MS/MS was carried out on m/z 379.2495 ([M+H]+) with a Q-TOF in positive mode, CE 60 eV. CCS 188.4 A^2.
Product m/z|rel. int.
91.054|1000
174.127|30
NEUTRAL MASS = 378.2420
CANDIDATE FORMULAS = C23H30N4O (+0.7 ppm), C20H31FN4O2 (-2.3 ppm), C19H38O5S (-4.7 ppm), C17H35ClN4O3 (+6.5 ppm), C21H40Cl2O (-9.0 ppm); 29 CHNOPSFCl formulas within 10 ppm
FORMULA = C23H30N4O
PRECURSOR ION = C23H31N4O+
GROUPS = amide; tertiary amine; aniline nitrogen; benzene ring; piperidine
NAME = 2-{7-[(1-benzylpiperidin-4-yl)amino]-1,2,3,4-tetrahydroisoquinolin-2-yl}acetamide
SMILES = NC(=O)CN1CCc2ccc(NC3CCN(Cc4ccccc4)CC3)cc2C1
